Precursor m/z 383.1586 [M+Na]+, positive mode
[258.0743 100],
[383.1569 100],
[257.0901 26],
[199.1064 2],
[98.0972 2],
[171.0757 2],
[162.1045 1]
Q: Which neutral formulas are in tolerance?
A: C12H22ClFN10 (-2.1 ppm), C19H24N2O5 (+2.4 ppm), C17H21FN6O2 (-4.5 ppm), C15H28F3O4P (+4.6 ppm), C24H24O3 (-8.8 ppm); 68 CHNOPSFCl formulas within 10 ppm
Q: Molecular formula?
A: C19H24N2O5
Q: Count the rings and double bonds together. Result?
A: 9
Q: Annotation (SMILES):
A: c1cc(OCC(=O)NC2(C(=O)O)CCCCC2)ccc1N1CCCC1=O
Q: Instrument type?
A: Bruker timsTOF Pro 2
Q: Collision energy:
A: 20/40/60 eV combined
Q: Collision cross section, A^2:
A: 185.9
